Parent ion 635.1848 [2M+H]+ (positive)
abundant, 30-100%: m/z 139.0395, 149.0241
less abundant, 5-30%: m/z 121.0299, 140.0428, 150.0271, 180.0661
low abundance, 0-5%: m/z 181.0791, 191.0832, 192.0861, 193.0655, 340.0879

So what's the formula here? C16H15NO6
Fragment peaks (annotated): 180.0661 C9H10NO3+, 149.0241 C8H5O3+, 139.0395 C7H7O3+, 121.0299 C7H5O2+
Tentative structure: Cc1oc(CN(C)C(=O)c2cccc3c2OCO3)cc1C(=O)O
Instrument: Bruker timsTOF Pro 2
CE: 60 eV
CCS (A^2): 235.7
